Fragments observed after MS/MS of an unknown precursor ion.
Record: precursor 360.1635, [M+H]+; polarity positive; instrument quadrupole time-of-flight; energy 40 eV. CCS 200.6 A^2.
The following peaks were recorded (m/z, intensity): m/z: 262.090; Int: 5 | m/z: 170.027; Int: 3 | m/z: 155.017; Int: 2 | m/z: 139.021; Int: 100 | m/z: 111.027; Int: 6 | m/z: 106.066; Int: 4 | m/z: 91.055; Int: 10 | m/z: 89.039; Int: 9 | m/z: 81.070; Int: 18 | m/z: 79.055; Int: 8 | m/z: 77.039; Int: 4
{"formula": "C20H25NO3S", "smiles": "Cc1ccc(S(=O)(=O)c2ccc(CNC3CC(O)C3(C)C)cc2)cc1", "name": "2,2-dimethyl-3-({[4-(4-methylbenzenesulfonyl)phenyl]methyl}amino)cyclobutan-1-ol"}
